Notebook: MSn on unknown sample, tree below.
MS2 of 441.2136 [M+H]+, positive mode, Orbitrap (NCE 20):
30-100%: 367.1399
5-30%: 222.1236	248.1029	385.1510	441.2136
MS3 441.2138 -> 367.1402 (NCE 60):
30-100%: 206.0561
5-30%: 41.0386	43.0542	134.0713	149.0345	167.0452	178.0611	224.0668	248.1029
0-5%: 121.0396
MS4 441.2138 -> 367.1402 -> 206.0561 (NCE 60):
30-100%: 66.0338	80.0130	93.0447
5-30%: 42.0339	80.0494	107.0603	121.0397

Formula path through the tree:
C23H29N4O5+ -(C4H10O)-> C19H19N4O4+ -(C10H11NO)-> C9H8N3O3+
What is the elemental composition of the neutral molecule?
C23H28N4O5
Predicted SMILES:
CCCCOC(=O)c1ccc(NC(=O)c2cc3c(=O)n(C)c(=O)n(C)c3n2CCC)cc1
